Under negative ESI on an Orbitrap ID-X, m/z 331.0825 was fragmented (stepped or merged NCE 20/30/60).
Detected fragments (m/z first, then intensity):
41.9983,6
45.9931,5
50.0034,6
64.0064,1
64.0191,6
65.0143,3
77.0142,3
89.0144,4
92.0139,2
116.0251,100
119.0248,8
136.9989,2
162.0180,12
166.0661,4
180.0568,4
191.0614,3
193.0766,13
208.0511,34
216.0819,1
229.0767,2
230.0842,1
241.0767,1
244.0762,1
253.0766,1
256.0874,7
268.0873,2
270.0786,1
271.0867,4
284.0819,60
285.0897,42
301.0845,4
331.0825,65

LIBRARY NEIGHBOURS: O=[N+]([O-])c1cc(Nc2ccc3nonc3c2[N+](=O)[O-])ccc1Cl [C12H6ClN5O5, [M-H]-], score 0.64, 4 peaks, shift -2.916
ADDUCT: [M-H]-
FORMULA: C18H12N4O3
SMILES: O=[N+]([O-])c1ccc(Nc2ccccc2-c2ccccc2)c2nonc12
NAME: 10074-G5
